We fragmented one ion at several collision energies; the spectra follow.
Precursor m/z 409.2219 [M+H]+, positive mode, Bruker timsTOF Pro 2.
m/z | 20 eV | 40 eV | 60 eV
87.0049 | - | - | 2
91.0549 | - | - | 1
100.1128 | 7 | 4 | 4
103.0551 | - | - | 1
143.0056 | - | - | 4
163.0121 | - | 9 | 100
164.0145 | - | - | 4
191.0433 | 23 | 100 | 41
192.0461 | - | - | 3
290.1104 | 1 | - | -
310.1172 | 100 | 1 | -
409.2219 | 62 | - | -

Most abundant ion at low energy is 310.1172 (C15H15F3N3O+); at high energy it is 163.0121 (C5H2F3N2O+).
fragments	310.1172 C15H15F3N3O+; 191.0433 C7H6F3N2O+; 163.0121 C5H2F3N2O+
formula	C21H27F3N4O
smiles	c1ccc(C(CNC(=O)c2cn(CC)nc2C(F)(F)F)N2CCC(C)CC2)cc1
name	1-ethyl-N-[2-(4-methylpiperidin-1-yl)-2-phenylethyl]-3-(trifluoromethyl)-1H-pyrazole-4-carboxamide
